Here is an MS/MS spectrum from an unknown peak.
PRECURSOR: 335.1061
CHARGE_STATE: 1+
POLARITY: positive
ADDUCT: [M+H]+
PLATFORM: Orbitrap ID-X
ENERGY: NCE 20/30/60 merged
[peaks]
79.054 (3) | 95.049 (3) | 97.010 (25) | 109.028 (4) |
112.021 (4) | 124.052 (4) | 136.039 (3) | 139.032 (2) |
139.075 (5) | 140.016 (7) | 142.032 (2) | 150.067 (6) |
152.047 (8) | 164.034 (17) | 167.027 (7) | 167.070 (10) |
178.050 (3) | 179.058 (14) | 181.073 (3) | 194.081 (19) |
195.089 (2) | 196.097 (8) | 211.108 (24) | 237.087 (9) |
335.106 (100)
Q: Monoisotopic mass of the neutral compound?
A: 334.0987
Q: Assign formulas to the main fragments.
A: 237.087 C11H13N2O4+, 211.108 C10H15N2O3+, 196.097 C10H14NO3+, 194.081 C10H12NO3+, 179.058 C9H9NO3+, 167.070 C9H11O3+, 152.047 C8H8O3+, 97.010 C5H5S+
Q: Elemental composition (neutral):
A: C16H18N2O4S
Q: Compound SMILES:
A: COc1cc(OC)c(OC)cc1C=NNC(=O)Cc1cccs1
